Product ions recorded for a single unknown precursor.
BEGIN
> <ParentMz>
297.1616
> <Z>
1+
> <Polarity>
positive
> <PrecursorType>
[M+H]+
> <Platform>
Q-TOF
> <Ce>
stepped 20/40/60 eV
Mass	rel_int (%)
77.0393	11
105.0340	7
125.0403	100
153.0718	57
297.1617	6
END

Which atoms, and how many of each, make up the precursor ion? C15H22FN2O3+
What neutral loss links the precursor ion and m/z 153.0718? C6H12N2O2
Q: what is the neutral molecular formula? C15H21FN2O3
Functional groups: amide; alcohol; tertiary amine; benzene ring; piperidine; aryl fluoride
SMILES: CCOc1ccc(CN2CCCC(O)(C(N)=O)C2)cc1F
